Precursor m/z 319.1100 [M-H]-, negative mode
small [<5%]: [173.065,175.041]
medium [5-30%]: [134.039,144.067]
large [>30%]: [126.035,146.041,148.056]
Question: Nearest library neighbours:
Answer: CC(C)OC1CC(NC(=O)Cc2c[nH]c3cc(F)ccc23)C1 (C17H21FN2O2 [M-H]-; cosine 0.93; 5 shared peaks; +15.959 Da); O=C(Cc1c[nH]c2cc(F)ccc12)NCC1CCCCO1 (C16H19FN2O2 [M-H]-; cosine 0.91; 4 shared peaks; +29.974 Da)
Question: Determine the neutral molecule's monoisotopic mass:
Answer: 320.1172
Question: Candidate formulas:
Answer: C16H17FN2O4 (+0.1 ppm), C9H14F6N6 (-3.6 ppm), C13H24ClF3OS (-4.9 ppm), C10H19F3N2O6 (-7.0 ppm), C14H16F4N2O2 (+7.8 ppm); 59 CHNOPSFCl formulas within 10 ppm
Question: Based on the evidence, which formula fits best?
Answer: C16H17FN2O4
Question: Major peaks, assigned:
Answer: 148.056 C9H7FN-; 146.041 C9H5FN-; 144.067 C6H10NO3-; 134.039 C8H5FN-; 126.035 C9H4N-
Question: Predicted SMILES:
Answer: O=C(O)CC1CN(C(=O)Cc2c[nH]c3cc(F)ccc23)CCO1
Question: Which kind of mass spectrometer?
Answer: Bruker timsTOF Pro 2
Question: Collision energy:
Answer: 60 eV
Question: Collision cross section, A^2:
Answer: 176.0
